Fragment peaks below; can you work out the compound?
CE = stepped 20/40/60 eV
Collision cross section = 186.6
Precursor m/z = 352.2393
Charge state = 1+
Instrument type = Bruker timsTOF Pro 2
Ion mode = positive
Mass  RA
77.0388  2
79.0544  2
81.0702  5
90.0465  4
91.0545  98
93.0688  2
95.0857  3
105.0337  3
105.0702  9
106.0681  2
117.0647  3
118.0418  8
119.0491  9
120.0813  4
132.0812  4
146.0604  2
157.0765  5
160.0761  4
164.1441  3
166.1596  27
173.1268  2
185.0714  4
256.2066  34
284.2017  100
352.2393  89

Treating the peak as [M+H]+ leaves a neutral of 352.2393 - 1.0073 = 351.2320 Da.
Neutral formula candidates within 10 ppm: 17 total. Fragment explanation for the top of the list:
C19H30FN3O2 -0.5 ppm, 65%
C20H34NO2P -2.0 ppm, 65%
C22H29N3O +2.7 ppm, 97%
C19H33N3OS -6.9 ppm, 65%
best_formula=C22H29N3O ppm_error=+2.7 rdbe=10
Candidate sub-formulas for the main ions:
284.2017 C19H26NO+, loss of C3H4N2
256.2066 C18H26N+, loss of C4H4N2O
166.1596 C11H20N+, loss of C11H10N2O
157.0765 C10H9N2+, loss of C12H21NO
119.0491 C8H7O+, loss of C14H23N3
105.0702 C8H9+, loss of C14H21N3O
91.0545 C7H7+, loss of C15H23N3O; benzyl/tropylium
Matched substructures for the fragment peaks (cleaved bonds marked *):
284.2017 *Cc1ccc(C(=O)N2CCC(C)C3(CCCCC3)C2)cc1
166.1596 *N1CCC(C)C2(CCCCC2)C1
157.0765 *c1ccc(Cn2cccn2)cc1
119.0491 *Cc1ccc(C(*)=O)cc1
Compound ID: 5-methyl-2-{4-[(1H-pyrazol-1-yl)methyl]benzoyl}-2-azaspiro[5.5]undecane; molecular formula C22H29N3O; SMILES CC1CCN(C(=O)c2ccc(Cn3cccn3)cc2)CC12CCCCC2
